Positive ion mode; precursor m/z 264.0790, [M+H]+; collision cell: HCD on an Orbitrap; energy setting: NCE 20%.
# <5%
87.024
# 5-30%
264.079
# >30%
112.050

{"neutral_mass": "263.0718", "candidate_formulas": "C9H11F2N3O4 (-0.1 ppm), C7H14ClN7S (-1.0 ppm), C14H14ClNO2 (+1.6 ppm), C13H14NO3P (+2.3 ppm); 14 CHNOPSFCl formulas within 5 ppm", "formula": "C9H11F2N3O4", "precursor_ion": "C9H12F2N3O4+", "smiles": "Nc1ccn(C2OC(CO)C(O)C2(F)F)c(=O)n1", "name": "gemcitabine", "main_family": "Trichocomaceae"}
